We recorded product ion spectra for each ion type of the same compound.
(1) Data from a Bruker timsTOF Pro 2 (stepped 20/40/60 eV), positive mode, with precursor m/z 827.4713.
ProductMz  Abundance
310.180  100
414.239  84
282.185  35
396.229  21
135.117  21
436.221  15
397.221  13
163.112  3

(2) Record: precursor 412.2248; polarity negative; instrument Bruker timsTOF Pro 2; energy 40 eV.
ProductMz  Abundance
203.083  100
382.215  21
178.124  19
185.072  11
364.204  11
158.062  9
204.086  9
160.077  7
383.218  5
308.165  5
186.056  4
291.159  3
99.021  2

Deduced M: 413.2320 from 827.4713 as [2M+H]+; 413.2321 from 412.2248 as [M-H]-.
- Identify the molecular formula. C23H31N3O4
- For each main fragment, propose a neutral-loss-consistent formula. from the [2M+H]+ precursor, 414.239 C23H32N3O4+; 396.229 C23H30N3O3+; 310.180 C20H24NO2+; 282.185 C19H24NO+; 135.117 C10H15+
- SMILES: C1C2CC3CC1CC(C(=O)NC(Cc1ccccc1)C(=O)NC(CO)C(N)=O)(C2)C3
